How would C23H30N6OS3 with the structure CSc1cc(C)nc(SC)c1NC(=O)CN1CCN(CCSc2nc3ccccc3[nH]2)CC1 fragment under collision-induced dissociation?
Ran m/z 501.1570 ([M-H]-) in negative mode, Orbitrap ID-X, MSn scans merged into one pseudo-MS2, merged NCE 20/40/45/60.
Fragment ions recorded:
41.0143 → 3 [CHN2-] | 57.9755 → 30 | 117.0457 → 44 [C7H5N2-] | 133.0406 → 4 | 136.0100 → 3 | 148.0099 → 10 [C7H4N2S-] | 149.0177 → 100 [C7H5N2S-] | 163.0334 → 16 [C8H7N2S-] | 164.0048 → 3 | 169.9976 → 18 | 175.0333 → 7 [C9H7N2S-] | 179.0282 → 8 [C8H7N2OS-] | 185.0209 → 12 [C7H9N2S2-] | 501.1549 → 28 [C23H29N6OS3-]
